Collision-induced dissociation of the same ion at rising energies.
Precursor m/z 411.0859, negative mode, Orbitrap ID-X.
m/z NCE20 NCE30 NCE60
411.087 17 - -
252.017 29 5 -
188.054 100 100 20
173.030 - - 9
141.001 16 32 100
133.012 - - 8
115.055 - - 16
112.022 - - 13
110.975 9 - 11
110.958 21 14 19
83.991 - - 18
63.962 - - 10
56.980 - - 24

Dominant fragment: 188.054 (C11H10NS-) at low energy, 141.001 (C6H5O2S-) at high energy.
Adduct	[M-H]-
Fragments	252.017 C11H10NO2S2-; 188.054 C11H10NS-; 141.001 C6H5O2S-; 115.055 C9H7-; 112.022 C5H6NS-
Formula	C21H20N2O3S2
Smiles	CN(c1ccsc1C(=O)Nc1ccc2c(c1)CCC2)S(=O)(=O)c1ccccc1
